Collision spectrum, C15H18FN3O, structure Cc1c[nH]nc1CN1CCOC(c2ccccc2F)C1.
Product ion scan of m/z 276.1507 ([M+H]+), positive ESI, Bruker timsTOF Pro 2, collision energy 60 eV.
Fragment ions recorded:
95.0611 (100), 109.0454 (16, C7H6F+), 68.0499 (12, C4H6N+), 103.0545 (7, C8H7+), 91.0547 (7, C7H7+), 135.0488 (6, C8H6FN+), 118.0657 (6, C8H8N+)
